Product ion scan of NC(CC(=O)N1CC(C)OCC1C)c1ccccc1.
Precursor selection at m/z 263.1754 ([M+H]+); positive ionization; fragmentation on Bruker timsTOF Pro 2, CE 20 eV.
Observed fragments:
strong (>30%): 142.0870 [C7H12NO2+]
medium (5-30%): 84.0449 [C4H6NO+] 106.0658 [C7H8N+] 114.0922 [C6H12NO+] 158.1185 [C8H16NO2+] 246.1494 [C15H20NO2+]
weak (<5%): 131.0499 [C9H7O+] 263.1758 [C15H23N2O2+]
